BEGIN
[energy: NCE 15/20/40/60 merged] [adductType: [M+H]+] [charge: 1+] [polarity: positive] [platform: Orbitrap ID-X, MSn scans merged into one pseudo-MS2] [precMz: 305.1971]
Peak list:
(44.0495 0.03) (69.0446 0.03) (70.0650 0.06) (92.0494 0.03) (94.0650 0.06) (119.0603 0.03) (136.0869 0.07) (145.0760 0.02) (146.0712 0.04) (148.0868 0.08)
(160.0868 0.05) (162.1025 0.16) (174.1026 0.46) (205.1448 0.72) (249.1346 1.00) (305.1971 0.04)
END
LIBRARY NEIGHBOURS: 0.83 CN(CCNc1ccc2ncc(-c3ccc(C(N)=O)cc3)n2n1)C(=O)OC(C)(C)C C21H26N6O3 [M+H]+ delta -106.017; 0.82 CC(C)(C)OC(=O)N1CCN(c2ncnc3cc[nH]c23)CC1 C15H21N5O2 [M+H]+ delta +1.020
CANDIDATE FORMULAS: C16H24N4O2 (-0.3 ppm), C11H25ClN8 (+2.5 ppm), C9H24N10S (-2.6 ppm), C11H24F4N4O (+3.9 ppm), C13H25FN4O3 (-4.1 ppm); 8 CHNOPSFCl formulas within 5 ppm
FORMULA: C16H24N4O2
NEUTRAL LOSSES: C4H8 (butene) to 249.1346, C5H8O2 (a Boc group, as isobutene + CO2) to 205.1448
SMILES: N(C)(C(=O)OC(C)(C)C)C1CN(c2cc3c(nn2)CCC3)C1
